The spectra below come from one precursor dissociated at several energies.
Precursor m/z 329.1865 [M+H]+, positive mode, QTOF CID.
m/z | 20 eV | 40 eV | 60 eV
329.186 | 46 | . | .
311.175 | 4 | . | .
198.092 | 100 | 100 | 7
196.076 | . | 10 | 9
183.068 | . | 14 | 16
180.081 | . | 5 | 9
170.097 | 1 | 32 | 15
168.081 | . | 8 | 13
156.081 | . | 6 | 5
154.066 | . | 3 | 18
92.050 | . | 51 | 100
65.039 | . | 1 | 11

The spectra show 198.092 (C13H12NO+) as the strongest signal at low energy, with 92.050 (C6H6N+) taking its place at high energy.
Fragments	198.092 C13H12NO+, 183.068 C12H9NO+, 170.097 C12H12N+, 168.081 C12H10N+, 154.066 C11H8N+, 92.050 C6H6N+, 65.039 C5H5+
Formula	C19H24N2O3
Smiles	OC1(CNCc2ccccc2OCc2ccccn2)CCOCC1
